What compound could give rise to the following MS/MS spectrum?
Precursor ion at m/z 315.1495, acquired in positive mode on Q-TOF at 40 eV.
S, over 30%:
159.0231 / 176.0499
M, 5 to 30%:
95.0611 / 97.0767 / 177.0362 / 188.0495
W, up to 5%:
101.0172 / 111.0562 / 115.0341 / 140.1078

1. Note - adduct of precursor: [M+H]+
2. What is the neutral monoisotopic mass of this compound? 314.1413
3. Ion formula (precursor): C13H23N4O3S+
4. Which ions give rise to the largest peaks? 188.0495 C6H10N3O2S+; 97.0767 C5H9N2+; 95.0611 C5H7N2+
5. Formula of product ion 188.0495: C6H10N3O2S+
6. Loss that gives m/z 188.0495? C7H13NO
7. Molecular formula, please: C13H22N4O3S
8. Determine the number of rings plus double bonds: 5
9. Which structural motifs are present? amide, sulfonamide, imidazole
10. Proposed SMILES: Cc1nc(S(=O)(=O)NCCC(=O)NCC2CCC2)cn1C
11. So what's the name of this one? N-(cyclobutylmethyl)-3-(1,2-dimethyl-1H-imidazole-4-sulfonamido)propanamide
